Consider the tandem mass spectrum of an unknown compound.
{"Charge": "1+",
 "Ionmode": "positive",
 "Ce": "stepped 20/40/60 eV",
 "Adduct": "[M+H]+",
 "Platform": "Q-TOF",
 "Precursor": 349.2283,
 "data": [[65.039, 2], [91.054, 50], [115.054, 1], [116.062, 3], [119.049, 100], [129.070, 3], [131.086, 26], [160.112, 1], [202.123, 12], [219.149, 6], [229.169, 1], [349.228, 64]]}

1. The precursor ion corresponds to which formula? C23H29N2O+
2. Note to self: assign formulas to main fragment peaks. 219.149 C13H19N2O+; 202.123 C13H16NO+; 131.086 C10H11+; 119.049 C8H7O+; 91.054 C7H7+
3. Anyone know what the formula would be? C23H28N2O
4. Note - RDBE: 11
5. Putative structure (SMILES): Cc1ccc(C(=O)N2CCC(NC3CCc4ccccc4C3)CC2)cc1
6. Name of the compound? 1-(4-methylbenzoyl)-N-(1,2,3,4-tetrahydronaphthalen-2-yl)piperidin-4-amine
